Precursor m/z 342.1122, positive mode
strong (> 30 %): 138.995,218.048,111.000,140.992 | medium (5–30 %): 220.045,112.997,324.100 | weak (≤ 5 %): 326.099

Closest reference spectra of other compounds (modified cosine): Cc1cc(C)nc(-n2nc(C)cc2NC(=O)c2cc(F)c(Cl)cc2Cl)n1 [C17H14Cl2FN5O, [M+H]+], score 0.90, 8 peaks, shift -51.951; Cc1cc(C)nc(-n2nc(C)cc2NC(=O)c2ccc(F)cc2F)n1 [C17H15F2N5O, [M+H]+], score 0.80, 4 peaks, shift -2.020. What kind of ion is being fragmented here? [M+H]+. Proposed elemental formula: C17H16ClN5O. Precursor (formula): C17H17ClN5O+. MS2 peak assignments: 324.100 C17H15ClN5+, 218.048 C11H9ClN3+, 138.995 C7H4ClO+, 111.000 C6H4Cl+. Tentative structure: Cc1cc(C)nc(-n2nc(C)cc2NC(=O)c2cccc(Cl)c2)n1. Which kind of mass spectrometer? Bruker timsTOF Pro 2. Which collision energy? 40 eV. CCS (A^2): 177.8.
